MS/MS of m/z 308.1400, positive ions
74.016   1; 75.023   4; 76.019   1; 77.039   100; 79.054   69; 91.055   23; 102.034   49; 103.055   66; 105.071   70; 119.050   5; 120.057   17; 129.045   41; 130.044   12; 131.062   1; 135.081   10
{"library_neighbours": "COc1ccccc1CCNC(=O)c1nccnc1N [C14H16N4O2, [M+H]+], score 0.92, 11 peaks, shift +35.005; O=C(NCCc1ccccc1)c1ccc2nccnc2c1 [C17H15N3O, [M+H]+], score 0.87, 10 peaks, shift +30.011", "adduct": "[M+H]+", "formula": "C18H17N3O2", "precursor_ion": "C18H18N3O2+", "fragments": "129.045 C8H5N2+, 105.071 C8H9+, 103.055 C8H7+, 79.054 C6H7+, 77.039 C6H5+", "smiles": "n1cc(C(=O)NCCc2ccccc2OC)nc2ccccc12", "instrument": "Bruker timsTOF Pro 2", "collision_energy": "60 eV", "ccs": "171.7"}
